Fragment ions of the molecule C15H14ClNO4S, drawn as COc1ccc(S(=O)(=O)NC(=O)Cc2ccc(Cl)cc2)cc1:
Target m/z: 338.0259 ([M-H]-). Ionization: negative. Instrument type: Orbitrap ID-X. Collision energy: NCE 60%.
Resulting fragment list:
faint (0-5%): 78.035 | moderate (5-30%): 63.962 [O2S-]	106.030	108.022	125.016 [C7H6Cl-]	134.025	186.023 [C7H8NO3S-]	197.987 [C7H4NO4S-] | intense (30-100%): 41.998 [CNO-]	107.038	118.030	171.000
